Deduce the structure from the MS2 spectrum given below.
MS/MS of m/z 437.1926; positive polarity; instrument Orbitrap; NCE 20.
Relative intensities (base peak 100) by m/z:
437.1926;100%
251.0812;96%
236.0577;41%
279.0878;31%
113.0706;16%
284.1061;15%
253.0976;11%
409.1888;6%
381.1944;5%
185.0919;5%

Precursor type [M+H]+; M(neutral) = 437.1926 - 1.0073 = 436.1853 Da.
Considering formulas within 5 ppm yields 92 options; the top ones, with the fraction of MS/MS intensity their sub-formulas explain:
C19H28ClF3N4O2 +0.1 ppm, 86%
C18H28F3N4O3P +0.5 ppm, 86%
C22H24N6O4 -1.3 ppm, 100%
C22H24N6O4 is favoured by the fragmentation data (-1.3 ppm; RDBE 14).
The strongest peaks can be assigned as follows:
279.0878 C15H11N4O2+, loss of C7H14N2O2
236.0577 C12H6N5O+, loss of C10H19NO3
Substructure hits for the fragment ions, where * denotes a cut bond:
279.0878 *C(=O)c1nnn(-c2ccccc2OC)c1-c1ccccn1
Taken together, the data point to CCOC(=O)N1CCN(C(=O)c2nnn(-c3ccccc3OC)c2-c2ccccn2)CC1 (C22H24N6O4).
